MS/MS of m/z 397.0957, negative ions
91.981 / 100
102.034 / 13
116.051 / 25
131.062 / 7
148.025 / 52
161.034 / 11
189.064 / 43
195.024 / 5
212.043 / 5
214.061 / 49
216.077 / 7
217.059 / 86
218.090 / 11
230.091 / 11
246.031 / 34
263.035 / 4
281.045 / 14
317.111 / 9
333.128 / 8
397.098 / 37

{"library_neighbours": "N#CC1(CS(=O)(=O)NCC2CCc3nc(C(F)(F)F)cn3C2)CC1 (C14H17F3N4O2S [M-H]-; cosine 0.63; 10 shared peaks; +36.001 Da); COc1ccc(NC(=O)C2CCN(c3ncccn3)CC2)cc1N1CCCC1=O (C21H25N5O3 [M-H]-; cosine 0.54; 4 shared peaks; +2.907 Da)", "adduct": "[M-H]-", "neutral_mass": "398.1024", "formula": "C17H17F3N4O2S", "smiles": "N#Cc1cccc(CS(=O)(=O)NCC2CCc3nc(C(F)(F)F)cn3C2)c1", "instrument": "Bruker timsTOF Pro 2", "collision_energy": "40 eV", "ccs": "195.5"}
